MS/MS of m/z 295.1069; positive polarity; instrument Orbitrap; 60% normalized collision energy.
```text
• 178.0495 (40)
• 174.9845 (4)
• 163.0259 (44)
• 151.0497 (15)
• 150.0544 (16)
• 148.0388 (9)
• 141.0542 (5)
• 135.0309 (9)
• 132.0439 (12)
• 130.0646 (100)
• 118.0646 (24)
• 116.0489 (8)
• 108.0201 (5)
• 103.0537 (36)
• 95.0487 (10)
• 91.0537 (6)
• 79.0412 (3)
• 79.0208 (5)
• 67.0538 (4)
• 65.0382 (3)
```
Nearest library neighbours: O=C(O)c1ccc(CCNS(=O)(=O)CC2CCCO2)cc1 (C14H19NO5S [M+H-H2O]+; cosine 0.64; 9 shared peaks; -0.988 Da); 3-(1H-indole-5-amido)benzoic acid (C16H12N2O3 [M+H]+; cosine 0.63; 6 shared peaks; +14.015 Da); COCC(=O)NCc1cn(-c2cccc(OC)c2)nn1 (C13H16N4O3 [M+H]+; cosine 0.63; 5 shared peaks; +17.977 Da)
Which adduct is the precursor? [M+H]+
What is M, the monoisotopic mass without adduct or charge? 294.1004
Possible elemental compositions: C14H18ClF3O (-0.7 ppm), C17H14N2O3 (-2.8 ppm), C8H16FN6O3P (-3.2 ppm), C11H19ClN2O5 (+4.7 ppm); 19 CHNOPSFCl formulas within 5 ppm
So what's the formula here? C17H14N2O3
SMILES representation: COc1cc2c(cc1O)N=CC1Cc3ccccc3N1C2=O
